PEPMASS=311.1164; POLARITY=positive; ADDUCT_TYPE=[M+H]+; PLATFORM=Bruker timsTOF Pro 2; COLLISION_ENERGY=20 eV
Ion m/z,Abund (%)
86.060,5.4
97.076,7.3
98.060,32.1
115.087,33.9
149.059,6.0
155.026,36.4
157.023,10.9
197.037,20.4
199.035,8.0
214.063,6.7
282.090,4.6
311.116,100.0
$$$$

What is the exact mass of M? 310.1084
State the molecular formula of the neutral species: C15H19ClN2O3
Label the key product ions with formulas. 197.037 C10H10ClO2+; 155.026 C8H8ClO+; 115.087 C5H11N2O+; 98.060 C5H8NO+; 97.076 C5H9N2+
Name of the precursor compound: methyl (3S)-3-(4-chlorophenyl)-3-{[(3R)-pyrrolidin-3-yl]formamido}propanoate
Tentative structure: COC(=O)CC(NC(=O)C1CCNC1)c1ccc(Cl)cc1
